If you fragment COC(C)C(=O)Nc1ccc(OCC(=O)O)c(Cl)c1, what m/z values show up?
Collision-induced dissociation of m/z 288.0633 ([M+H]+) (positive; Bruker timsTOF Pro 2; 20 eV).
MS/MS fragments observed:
- tall, > 30 %: 210.032	202.027
- medium, 5–30 %: 182.037	228.043	288.064	147.068	196.016	154.042	242.058	180.022	156.021	197.026
